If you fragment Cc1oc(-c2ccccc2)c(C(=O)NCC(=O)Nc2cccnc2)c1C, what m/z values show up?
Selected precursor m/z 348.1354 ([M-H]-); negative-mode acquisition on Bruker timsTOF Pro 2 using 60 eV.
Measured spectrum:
93.046 100 C5H5N2-
129.071 17 C10H9-
171.081 10 C12H11O-
210.057 2 C13H8NO2-
CCS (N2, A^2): 191.8
